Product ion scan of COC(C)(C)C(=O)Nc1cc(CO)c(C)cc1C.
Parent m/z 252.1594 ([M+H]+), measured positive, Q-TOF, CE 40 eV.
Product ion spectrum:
strong (>30%): 120.0821 144.0834 159.1029 162.1309
medium (5-30%): 79.0565 91.0515 117.0704 132.0813 135.1001 145.1003 158.0952 160.0757 174.1274 192.1347
CCS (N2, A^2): 159.9
